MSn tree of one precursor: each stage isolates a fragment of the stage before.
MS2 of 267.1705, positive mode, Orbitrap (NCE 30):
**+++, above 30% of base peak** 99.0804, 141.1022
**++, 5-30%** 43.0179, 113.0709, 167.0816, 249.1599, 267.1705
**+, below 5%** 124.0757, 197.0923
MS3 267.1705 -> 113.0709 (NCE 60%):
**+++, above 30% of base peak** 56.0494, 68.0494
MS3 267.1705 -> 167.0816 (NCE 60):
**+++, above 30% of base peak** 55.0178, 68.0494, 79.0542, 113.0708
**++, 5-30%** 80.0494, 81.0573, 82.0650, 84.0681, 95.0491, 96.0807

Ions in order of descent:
C14H23N2O3+ -(C9H14O2)-> C5H9N2O+
C14H23N2O3+ -(C6H12O)-> C8H11N2O2+
Adduct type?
[M+H]+
Proposed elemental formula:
C14H22N2O3
Which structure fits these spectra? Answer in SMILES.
CC1CC(C)C(C(=O)N2CCC3(CNC(=O)C3)C2)O1
